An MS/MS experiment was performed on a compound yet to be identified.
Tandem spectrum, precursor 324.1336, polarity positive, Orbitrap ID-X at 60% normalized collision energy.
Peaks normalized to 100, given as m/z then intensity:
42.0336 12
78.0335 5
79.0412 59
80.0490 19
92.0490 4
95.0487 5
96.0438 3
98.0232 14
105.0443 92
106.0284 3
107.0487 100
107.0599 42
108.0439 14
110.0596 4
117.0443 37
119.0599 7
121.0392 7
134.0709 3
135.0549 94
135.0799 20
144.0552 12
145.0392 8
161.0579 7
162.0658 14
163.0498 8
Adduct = [M+H]+
Neutral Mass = 323.1270
Precursor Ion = C18H18N3O3+
Fragments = 135.0799 C9H11O+; 117.0443 C7H5N2+; 107.0487 C7H7O+; 80.0490 C5H6N+; 79.0412 C5H5N+
Diagnostic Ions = 107.0487 = hydroxybenzyl
Formula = C18H17N3O3
Rdbe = 12
Groups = amide, benzene ring, pyridine
Smiles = CCOc1ccc(CC(=O)Nc2cc(-c3cccnc3)no2)cc1
Name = 2-(4-ETHOXYPHENYL)-N-[3-(PYRIDIN-3-YL)-1,2-OXAZOL-5-YL]ACETAMIDE
